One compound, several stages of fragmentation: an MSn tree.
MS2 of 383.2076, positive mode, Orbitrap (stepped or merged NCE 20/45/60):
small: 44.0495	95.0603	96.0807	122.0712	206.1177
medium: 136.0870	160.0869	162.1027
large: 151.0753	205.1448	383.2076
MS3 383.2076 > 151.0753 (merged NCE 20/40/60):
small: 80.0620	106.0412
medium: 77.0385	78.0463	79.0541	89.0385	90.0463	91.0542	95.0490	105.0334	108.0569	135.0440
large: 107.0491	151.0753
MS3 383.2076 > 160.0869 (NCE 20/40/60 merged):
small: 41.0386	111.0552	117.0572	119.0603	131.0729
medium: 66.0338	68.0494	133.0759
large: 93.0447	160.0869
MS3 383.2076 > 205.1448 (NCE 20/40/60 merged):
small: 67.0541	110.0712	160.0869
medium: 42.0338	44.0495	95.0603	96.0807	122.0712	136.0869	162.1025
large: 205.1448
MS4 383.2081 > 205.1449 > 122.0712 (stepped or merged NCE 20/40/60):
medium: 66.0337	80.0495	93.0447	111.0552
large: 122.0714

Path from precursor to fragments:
C21H27N4O3+ -(C12H16N4O)-> C9H11O2+
C21H27N4O3+ -(C12H17NO3)-> C9H10N3+
C21H27N4O3+ -(C10H10O3)-> C11H17N4+ -(C5H9N)-> C6H8N3+
Adduct: [M+H]+
Formula: C21H26N4O3
Smiles: Cc1ccnc(N2CC3CN(C(=O)Cc4ccc(OC)c(OC)c4)CC3C2)n1
